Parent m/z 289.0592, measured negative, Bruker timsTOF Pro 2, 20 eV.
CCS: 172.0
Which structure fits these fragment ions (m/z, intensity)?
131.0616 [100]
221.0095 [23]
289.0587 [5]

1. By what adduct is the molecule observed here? [M-H]-
2. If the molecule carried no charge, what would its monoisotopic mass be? 290.0660
3. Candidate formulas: C6H16Cl2N6O3 (+1.3 ppm), C13H14N4S2 (+1.7 ppm), C12H16ClFN2OS (+3.1 ppm); 56 CHNOPSFCl formulas within 10 ppm
4. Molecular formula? C13H14N4S2
5. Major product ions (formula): 221.0095 C9H7N3S2-
6. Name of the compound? 4-({5-[(4-methylphenyl)amino]-1,3,4-thiadiazol-2-yl}sulfanyl)butanenitrile
7. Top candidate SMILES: Cc1ccc(Nc2nnc(SCCCC#N)s2)cc1
